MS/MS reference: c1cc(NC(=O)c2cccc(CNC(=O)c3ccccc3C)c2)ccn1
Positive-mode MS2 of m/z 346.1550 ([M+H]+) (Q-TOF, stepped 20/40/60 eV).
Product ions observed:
S (>30%): 119.050, 346.156, 91.055. M (5-30%): 252.102, 96.045. W (<5%): 121.040, 179.086, 211.087.
CCS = 188.3
